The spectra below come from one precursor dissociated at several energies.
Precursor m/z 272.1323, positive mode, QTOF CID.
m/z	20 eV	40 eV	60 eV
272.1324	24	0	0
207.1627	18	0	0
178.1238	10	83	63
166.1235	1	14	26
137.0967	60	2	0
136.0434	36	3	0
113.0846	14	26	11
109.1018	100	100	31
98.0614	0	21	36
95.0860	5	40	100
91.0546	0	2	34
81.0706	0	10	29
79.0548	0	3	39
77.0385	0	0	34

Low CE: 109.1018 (C8H13+) most intense. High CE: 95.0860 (C7H11+) most intense.
Q: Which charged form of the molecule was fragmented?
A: [M+H]+
Q: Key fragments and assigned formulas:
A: 207.1627 C13H21NO+; 178.1238 C11H16NO+; 166.1235 C10H16NO+; 137.0967 C9H13O+; 136.0434 C4H10NO2S+; 113.0846 C6H11NO+; 109.1018 C8H13+; 98.0614 C5H8NO+
Q: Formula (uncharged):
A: C13H21NO3S
Q: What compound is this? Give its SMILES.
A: C1(N(C)C(=O)CC2CC3CCC2C3)CS(=O)(=O)C1
Q: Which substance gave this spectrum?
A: 2-{bicyclo[2.2.1]heptan-2-yl}-N-(1,1-dioxo-1lambda6-thietan-3-yl)-N-methylacetamide
